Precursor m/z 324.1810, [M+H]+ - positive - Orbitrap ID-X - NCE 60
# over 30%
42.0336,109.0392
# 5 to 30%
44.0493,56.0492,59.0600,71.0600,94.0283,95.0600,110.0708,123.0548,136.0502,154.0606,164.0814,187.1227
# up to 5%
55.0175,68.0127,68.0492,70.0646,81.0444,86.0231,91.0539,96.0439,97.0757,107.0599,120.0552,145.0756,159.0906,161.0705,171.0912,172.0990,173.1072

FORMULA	C18H21N5O
SMILES	c1cccc2nc(C(C)C)n(C3CN(c4cc(=O)n(C)cn4)C3)c12
